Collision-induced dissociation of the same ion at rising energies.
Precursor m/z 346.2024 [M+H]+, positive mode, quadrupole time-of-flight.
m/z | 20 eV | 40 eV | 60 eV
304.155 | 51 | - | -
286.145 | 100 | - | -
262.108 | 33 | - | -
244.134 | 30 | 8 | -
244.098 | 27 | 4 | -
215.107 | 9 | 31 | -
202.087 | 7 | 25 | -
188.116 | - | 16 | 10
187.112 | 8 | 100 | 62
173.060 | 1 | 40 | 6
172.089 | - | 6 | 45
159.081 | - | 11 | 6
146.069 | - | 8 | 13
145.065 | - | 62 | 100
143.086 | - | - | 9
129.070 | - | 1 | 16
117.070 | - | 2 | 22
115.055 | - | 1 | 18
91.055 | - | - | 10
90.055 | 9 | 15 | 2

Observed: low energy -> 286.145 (C17H20NO3+) base peak; high energy -> 145.065 (C10H9O+) base peak.
Assign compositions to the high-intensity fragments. 304.155 C17H22NO4+; 286.145 C17H20NO3+; 262.108 C14H16NO4+; 244.134 C15H18NO2+; 244.098 C14H14NO3+; 215.107 C14H15O2+; 202.087 C12H12NO2+; 187.112 C13H15O+
MolecularFormula: C20H27NO4
Compound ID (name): propan-2-yl 3-{2-[6-methyl-5-(propan-2-yl)-1-benzofuran-3-yl]acetamido}propanoate
Give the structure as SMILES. Cc1cc2occ(CC(=O)NCCC(=O)OC(C)C)c2cc1C(C)C
